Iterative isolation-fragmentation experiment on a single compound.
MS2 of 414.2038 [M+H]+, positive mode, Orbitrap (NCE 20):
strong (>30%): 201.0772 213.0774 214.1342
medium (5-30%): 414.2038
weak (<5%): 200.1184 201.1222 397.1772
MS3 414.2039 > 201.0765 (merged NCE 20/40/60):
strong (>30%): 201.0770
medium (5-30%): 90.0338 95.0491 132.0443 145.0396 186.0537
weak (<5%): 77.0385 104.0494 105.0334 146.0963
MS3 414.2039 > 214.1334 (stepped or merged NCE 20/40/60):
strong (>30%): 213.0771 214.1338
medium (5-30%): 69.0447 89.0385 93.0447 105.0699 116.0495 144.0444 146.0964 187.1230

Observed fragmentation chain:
C23H24N7O+ -(C13H15N3)-> C10H9N4O+
C23H24N7O+ -(C10H8N4O)-> C13H16N3+
FORMULA: C23H23N7O
SMILES: c12ccccc1n1c(CNc3cnn(-c4cc(C)ccc4C)c3C)nnc1n(C)c2=O
